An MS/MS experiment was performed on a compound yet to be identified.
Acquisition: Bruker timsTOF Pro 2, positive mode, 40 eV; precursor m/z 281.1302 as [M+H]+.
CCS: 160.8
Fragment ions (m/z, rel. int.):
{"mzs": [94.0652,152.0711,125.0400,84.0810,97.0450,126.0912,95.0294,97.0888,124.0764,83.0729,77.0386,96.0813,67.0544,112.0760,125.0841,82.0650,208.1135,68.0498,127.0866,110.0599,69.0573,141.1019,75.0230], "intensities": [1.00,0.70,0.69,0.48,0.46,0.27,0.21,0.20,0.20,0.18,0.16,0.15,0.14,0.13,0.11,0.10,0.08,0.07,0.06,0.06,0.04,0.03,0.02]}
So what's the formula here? C14H17FN2O3
What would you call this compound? 1-[2-(2-fluorophenoxy)acetyl]piperidine-3-carboxamide
SMILES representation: c1ccc(OCC(=O)N2CCCC(C(N)=O)C2)c(F)c1
